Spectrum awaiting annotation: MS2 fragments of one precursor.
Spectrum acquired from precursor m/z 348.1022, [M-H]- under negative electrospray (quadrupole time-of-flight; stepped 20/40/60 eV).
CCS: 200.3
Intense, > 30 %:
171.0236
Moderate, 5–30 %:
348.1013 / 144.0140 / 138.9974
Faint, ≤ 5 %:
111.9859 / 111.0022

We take [M-H]-, so the intact neutral weighs 348.1022 + 1.0073 = 349.1095 Da.
formula_candidates=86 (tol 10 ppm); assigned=C16H19N3O4S; error=-0.4 ppm; rdbe=9
Interpretation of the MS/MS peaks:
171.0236 C6H7N2O2S-, loss of C10H11NO2
144.0140 C5H6NO2S-, loss of C11H12N2O2
138.9974 C5H3N2OS-, loss of C11H15NO3
Which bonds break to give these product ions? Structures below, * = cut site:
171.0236 *Nc1nc(CC(=O)OC)cs1
144.0140 *OC(=O)Cc1csc(*)n1
ID: COC(=O)Cc1csc(NC(=O)NCCc2ccc(OC)cc2)n1  FORMULA: C16H19N3O4S
